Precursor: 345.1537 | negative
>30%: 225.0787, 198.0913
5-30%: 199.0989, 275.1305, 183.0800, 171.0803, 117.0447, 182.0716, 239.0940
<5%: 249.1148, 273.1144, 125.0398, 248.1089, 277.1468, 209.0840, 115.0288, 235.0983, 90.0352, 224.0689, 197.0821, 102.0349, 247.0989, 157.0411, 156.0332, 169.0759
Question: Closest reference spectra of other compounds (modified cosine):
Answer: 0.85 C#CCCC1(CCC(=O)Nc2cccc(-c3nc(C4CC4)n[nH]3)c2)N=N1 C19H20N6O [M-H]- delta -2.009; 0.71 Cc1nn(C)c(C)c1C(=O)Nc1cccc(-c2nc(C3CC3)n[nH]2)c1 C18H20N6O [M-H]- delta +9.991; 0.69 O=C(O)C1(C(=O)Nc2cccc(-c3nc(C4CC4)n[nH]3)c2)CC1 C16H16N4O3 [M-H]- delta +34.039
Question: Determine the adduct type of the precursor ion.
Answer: [M-H]-
Question: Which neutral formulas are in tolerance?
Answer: C18H20F2N4O (+1.3 ppm), C17H25ClF2N2O (-4.0 ppm), C11H25F2N4O4P (+8.2 ppm), C17H28Cl2N2O (+9.0 ppm); 59 CHNOPSFCl formulas within 10 ppm
Question: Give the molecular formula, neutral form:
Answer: C18H20F2N4O
Question: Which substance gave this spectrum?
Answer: N-[3-(3-cyclopropyl-1H-1,2,4-triazol-5-yl)phenyl]-2-(2,2-difluorocyclopentyl)acetamide
Question: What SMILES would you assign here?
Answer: O=C(CC1CCCC1(F)F)Nc1cccc(-c2nc(C3CC3)n[nH]2)c1
Question: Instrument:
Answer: Bruker timsTOF Pro 2
Question: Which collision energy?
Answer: 60 eV
Question: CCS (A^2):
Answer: 186.2
